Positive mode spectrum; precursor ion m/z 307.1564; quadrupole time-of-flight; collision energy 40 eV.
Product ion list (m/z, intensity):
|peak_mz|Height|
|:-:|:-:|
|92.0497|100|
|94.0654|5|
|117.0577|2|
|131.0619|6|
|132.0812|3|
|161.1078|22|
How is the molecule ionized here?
[M+H]+
Which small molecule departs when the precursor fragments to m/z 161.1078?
C8H6N2O
What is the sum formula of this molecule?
C18H18N4O
Can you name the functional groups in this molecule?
tertiary amine, benzene ring, pyridine
Report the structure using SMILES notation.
c1ccc(-c2noc(CN(Cc3cccnc3)C3CC3)n2)cc1
